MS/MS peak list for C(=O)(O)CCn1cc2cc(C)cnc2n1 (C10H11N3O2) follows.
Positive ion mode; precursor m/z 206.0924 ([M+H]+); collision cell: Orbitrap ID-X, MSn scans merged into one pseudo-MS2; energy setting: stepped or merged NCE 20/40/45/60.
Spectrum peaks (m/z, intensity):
> 30 %	134.0711 206.0922
5–30 %	55.0177 79.0540 95.0490 106.0650 146.0711
≤ 5 %	107.0602
